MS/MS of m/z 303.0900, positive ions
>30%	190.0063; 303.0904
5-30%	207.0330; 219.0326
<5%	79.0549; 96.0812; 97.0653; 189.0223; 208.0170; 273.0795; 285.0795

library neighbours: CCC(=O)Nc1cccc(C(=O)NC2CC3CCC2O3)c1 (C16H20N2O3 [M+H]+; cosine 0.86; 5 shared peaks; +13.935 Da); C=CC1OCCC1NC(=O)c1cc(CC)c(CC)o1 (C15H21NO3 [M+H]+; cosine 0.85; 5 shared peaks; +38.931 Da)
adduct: [M+H]+
candidate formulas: C16H15ClN2O2 (+1.7 ppm), C14H11F5N2 (-5.0 ppm), C9H17F3N4S2 (-6.5 ppm), C9H9F3N8O (-8.0 ppm), C13H19ClN2O2S (-9.4 ppm); 55 CHNOPSFCl formulas within 10 ppm
formula: C16H15ClN2O2
smiles: O=C(c1cc(Cl)cc2cccnc12)N1CC2C(CO)C2C1
instrument: Bruker timsTOF Pro 2
collision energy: 20 eV
ccs: 169.3
